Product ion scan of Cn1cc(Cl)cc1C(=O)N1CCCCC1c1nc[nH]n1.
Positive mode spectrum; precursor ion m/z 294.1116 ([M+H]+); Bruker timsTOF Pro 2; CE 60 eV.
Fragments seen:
# over 30%
78.0343 [C5H4N+],87.0000,114.0112 [C5H5ClN+],142.0062 [C6H5ClNO+]
# 5 to 30%
72.9844,79.0418 [C5H5N+],92.0497 [C6H6N+],108.0564 [C5H6N3+],120.0559 [C6H6N3+],136.0875 [C7H10N3+]
# up to 5%
80.0492 [C5H6N+],81.0450 [C4H5N2+],82.0403 [C3H4N3+],96.0569 [C4H6N3+],100.9794,111.9951 [C5H3ClN+],121.0636,134.0714 [C7H8N3+]
Ion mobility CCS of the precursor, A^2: 165.3
